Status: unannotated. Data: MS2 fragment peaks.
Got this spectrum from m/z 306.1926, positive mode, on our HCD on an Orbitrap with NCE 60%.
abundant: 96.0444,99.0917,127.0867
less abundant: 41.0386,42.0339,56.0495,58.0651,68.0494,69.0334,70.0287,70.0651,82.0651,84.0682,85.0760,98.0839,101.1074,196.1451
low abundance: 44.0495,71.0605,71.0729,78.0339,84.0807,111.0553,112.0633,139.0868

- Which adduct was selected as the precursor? [M+H]+
- What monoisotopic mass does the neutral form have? 305.1852
- Give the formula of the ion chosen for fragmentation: C15H24N5O2+
- Assigned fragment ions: 127.0867 C6H11N2O+, 99.0917 C5H11N2+, 98.0839 C5H10N2+, 96.0444 C5H6NO+, 85.0760 C4H9N2+, 70.0651 C4H8N+, 69.0334 C4H5O+, 68.0494 C4H6N+
- Fragment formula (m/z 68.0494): C4H6N+
- Suggest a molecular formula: C15H23N5O2
- What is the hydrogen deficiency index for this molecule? 7
- SMILES: Cc1ccc(OC2CCN(C(=O)N3CCN(C)CC3)C2)nn1
